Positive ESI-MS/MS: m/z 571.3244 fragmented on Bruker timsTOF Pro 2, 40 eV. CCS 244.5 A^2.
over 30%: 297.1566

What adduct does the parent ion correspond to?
[2M+Na]+
Provide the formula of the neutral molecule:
C16H22N2O2
